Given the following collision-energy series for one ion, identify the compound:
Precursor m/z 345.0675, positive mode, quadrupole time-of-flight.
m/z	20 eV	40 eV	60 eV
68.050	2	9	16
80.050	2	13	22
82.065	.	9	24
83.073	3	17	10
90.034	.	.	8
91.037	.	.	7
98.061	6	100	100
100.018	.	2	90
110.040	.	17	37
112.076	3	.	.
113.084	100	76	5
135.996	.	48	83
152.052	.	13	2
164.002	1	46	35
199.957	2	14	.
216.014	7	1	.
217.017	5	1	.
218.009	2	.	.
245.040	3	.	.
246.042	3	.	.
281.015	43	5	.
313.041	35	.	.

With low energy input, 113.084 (C6H11NO+) is the prominent product ion; with high energy input, 98.061 (C5H8NO+) is.
{"adduct": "[M+H]+", "formula": "C14H17ClN2O4S", "smiles": "COCC1CC(OC)CN1S(=O)(=O)c1ccc(C#N)c(Cl)c1"}
